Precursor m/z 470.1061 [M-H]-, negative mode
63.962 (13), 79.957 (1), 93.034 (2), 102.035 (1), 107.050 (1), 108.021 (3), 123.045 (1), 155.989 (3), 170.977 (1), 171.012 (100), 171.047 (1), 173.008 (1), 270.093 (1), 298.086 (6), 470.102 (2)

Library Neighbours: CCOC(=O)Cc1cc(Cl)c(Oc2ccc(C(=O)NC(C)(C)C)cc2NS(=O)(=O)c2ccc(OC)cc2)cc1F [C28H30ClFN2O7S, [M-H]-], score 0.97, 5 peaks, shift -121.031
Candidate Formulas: C27H21NO5S (-1.4 ppm), C12H31ClN5O6PS2 (-1.7 ppm), C19H29Cl2FNO5P (-2.3 ppm); 174 CHNOPSFCl formulas within 5 ppm
Formula: C27H21NO5S
Precursor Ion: C27H20NO5S-
Fragments: 298.086 C20H12NO2-; 171.012 C7H7O3S-; 155.989 C6H4O3S-; 63.962 O2S-
Class: Benzenoids > Naphthalenes > Naphthols and derivatives
Smiles: COc1ccc(S(=O)(=O)Nc2cc(-c3c(O)ccc4ccccc34)c(O)c3ccccc23)cc1
Instrument: Orbitrap ID-X
Collision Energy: merged NCE 15/20/60
